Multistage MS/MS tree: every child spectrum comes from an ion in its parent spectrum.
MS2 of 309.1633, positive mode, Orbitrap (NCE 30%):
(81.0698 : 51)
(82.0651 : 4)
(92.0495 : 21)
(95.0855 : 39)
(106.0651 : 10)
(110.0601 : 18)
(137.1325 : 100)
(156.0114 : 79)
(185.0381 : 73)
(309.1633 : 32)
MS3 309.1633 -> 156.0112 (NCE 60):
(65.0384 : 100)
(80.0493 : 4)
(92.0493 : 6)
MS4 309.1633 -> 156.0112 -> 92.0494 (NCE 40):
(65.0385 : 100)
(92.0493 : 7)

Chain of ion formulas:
C16H25N2O2S+ -(C10H19N)-> C6H6NO2S+ -(O2S)-> C6H6N+
Question: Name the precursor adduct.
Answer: [M+H]+
Question: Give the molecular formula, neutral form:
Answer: C16H24N2O2S
Question: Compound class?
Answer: Benzenoids > Benzene and substituted derivatives > Benzenesulfonamides
Question: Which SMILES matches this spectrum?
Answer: CC1(C)CC2CC(C)(CN2S(=O)(=O)c2cccc(N)c2)C1
